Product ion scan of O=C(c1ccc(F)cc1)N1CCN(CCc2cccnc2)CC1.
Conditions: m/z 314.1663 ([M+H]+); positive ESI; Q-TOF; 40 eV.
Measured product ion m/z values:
95.0296 14 C6H4F+
106.0655 5 C7H8N+
123.0245 100 C7H4FO+
166.0667 4 C9H9FNO+
221.1088 5 C12H14FN2O+
CCS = 169.3
